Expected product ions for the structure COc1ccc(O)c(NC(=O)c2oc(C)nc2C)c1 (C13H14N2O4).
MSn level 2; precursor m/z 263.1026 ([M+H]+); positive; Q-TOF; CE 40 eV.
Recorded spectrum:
strong (>30%): 98.061 96.045 68.050
medium (5-30%): 138.055 124.040 123.045 95.050 110.060
CCS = 165.9
